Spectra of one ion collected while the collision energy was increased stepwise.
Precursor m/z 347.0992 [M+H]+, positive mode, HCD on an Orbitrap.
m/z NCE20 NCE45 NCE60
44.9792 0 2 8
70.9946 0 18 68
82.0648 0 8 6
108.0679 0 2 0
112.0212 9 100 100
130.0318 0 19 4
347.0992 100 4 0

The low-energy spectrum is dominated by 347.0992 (C16H19N4OS2+), the high-energy spectrum by 112.0212 (C5H6NS+).
1. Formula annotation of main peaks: 112.0212 C5H6NS+
2. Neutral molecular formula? C16H18N4OS2
3. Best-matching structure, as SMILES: Cc1nc(CN2CCC(c3nnc(-c4ccsc4)o3)CC2)cs1
